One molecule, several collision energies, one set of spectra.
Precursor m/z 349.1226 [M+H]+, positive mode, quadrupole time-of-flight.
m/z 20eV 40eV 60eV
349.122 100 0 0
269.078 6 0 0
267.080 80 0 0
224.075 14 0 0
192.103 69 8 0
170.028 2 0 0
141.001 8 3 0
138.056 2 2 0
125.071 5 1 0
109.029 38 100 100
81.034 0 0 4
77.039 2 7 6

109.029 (C6H5O2+) becomes the base peak at high energy, while 349.122 (C17H21N2O4S+) holds that role at low energy.
{"fragments": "267.080 C12H15N2O3S+; 224.075 C11H14NO2S+; 192.103 C11H14NO2+; 109.029 C6H5O2+", "formula": "C17H20N2O4S", "smiles": "Cc1ccoc1C(=O)N1CCCC(NS(=O)(=O)c2ccccc2)C1"}
